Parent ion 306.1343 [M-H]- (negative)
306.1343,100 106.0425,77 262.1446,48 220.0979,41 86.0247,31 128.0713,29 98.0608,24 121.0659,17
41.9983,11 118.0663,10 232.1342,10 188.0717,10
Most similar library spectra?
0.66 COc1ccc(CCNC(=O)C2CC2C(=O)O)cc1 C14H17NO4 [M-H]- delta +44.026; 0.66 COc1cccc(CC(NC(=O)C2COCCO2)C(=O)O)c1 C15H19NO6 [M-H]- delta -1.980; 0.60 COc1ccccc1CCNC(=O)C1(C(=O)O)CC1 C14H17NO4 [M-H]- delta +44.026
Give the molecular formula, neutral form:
C16H21NO5
Diagnostic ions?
41.9983 = cyanate
Hydrogen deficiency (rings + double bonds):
7
Q: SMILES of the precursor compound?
COc1cc(C(=O)O)ccc1CCNC(=O)C1(C)CCCO1
Identified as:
3-methoxy-4-{2-[(2-methyloxolan-2-yl)formamido]ethyl}benzoic acid
Instrument:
Orbitrap ID-X, MSn scans merged into one pseudo-MS2
Energy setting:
stepped or merged NCE 20/30/40/60
